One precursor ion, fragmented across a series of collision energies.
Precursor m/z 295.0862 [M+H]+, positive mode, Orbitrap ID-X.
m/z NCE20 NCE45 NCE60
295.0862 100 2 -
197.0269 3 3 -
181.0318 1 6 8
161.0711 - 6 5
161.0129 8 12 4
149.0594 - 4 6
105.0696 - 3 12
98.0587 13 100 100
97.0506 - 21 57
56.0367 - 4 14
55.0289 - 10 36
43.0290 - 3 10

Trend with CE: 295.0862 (C12H15N4O3S+) dominant early, 98.0587 (C3H6N4+) dominant late.
Exercise: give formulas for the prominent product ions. 161.0129 C3H5N4O2S+; 105.0696 C8H9+; 98.0587 C3H6N4+; 97.0506 C3H5N4+. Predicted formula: C12H14N4O3S. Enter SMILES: Cn1nncc1NS(=O)(=O)c1ccc2c(c1)CCCO2.
